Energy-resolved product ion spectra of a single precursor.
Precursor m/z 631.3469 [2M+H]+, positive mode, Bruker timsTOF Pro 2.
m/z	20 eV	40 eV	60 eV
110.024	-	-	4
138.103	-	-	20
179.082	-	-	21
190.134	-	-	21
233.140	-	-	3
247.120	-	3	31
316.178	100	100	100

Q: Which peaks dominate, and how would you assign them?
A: 316.178 C16H22N5O2+; 190.134 C11H16N3+; 179.082 C9H11N2O2+; 138.103 C7H12N3+
Q: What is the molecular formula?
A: C16H21N5O2
Q: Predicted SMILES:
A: Cc1cc(C(=O)N2CCCC2c2nnc3n2CCCCC3)on1
Q: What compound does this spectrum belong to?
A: 3-methyl-5-(2-{5H,6H,7H,8H,9H-[1,2,4]triazolo[4,3-a]azepin-3-yl}pyrrolidine-1-carbonyl)-1,2-oxazole
